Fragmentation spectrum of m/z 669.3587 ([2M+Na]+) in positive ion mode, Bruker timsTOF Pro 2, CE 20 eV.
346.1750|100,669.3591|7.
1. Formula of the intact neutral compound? C16H25N3O4
2. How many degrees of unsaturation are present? 6
